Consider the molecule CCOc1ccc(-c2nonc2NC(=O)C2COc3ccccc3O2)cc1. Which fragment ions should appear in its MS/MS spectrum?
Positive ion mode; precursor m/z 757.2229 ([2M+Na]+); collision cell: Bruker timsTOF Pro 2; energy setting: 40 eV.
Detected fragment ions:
390.107|100 C19H17N3NaO5+
227.043|13
186.053|5 C9H9NNaO2+
